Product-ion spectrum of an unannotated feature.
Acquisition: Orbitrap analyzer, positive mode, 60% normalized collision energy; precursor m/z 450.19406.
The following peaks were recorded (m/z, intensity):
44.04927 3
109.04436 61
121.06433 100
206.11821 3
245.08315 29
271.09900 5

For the [M+H]+ case the neutral comes to 450.19406 - 1.0073 = 449.1868 Da.
Accurate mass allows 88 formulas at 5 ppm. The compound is C24H24FN5O3 (+1.0 ppm, 15 rings plus double bonds).
The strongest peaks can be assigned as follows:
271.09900 C14H12FN4O+, loss of C10H13NO2
245.08315 C12H10FN4O+, loss of C12H15NO2
121.06433 C8H9O+, loss of C16H16FN5O2; methoxybenzyl
109.04436 C7H6F+, loss of C17H19N5O3; fluorobenzyl
44.04927 C2H6N+, loss of C22H19FN4O3
Interpreted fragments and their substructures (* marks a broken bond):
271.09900 *CCn1ncc2c(=O)n(Cc3ccccc3F)cnc21
245.08315 *n1ncc2c(=O)n(Cc3ccccc3F)cnc21
121.06433 *Cc1ccc(OC)cc1
109.04436 *Cc1ccccc1F
The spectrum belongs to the C24H24FN5O3 compound COc1ccc(CCC(=O)NCCn2ncc3c(=O)n(Cc4ccccc4F)cnc32)cc1.
